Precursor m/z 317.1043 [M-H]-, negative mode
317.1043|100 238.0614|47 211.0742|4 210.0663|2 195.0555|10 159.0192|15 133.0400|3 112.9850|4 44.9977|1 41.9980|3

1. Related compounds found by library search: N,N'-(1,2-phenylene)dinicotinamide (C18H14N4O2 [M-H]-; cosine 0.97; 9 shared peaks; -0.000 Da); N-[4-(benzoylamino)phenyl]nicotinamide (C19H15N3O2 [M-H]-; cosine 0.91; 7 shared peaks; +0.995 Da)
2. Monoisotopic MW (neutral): 318.1117
3. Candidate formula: C18H14N4O2
4. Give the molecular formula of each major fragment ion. 238.0614 C13H8N3O2-, 211.0742 C12H9N3O-, 195.0555 C12H7N2O-, 159.0192 C8H3N2O2-, 41.9980 CNO-
5. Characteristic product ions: 41.9980 = cyanate
6. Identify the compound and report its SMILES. O=C(Nc1ccccc1NC(=O)c1ccncc1)c1ccncc1
7. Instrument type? Orbitrap ID-X
8. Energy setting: stepped or merged NCE 20/45/60
